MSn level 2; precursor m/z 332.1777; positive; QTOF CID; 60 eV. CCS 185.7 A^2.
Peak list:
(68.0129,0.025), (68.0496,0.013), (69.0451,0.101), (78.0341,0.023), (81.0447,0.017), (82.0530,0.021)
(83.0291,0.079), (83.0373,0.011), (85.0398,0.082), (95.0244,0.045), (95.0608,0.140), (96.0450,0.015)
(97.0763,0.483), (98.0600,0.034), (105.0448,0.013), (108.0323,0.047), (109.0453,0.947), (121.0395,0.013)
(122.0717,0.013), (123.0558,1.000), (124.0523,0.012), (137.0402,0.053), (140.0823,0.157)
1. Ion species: [M+H]+
2. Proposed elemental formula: C18H22FN3O2
3. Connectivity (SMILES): CCc1c(C(=O)NC2COc3cccc(F)c32)cnn1CC(C)C
